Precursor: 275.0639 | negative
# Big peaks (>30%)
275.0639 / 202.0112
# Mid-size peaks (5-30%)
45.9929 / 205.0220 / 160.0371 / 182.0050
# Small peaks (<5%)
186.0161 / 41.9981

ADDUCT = [M-H]-
CANDIDATE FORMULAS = C11H14ClF5 (+2.7 ppm), C8H16Cl2F2N4 (-3.0 ppm), C9H11ClF2N6 (+3.6 ppm), C11H11F3N2O3 (-3.6 ppm), C11H17ClN2O2S (+4.5 ppm); 21 CHNOPSFCl formulas within 5 ppm
FORMULA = C11H11F3N2O3
FRAGMENTS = 160.0371 C7H5F3N-, 45.9929 NO2-
CLASS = Benzenoids > Benzene and substituted derivatives > Trifluoromethylbenzenes
SMILES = C(C)(C)C(=O)Nc1ccc([N+](=O)[O-])c(C(F)(F)F)c1
NAME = flutamide
INSTRUMENT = Orbitrap ID-X
COLLISION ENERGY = merged NCE 20/45/60
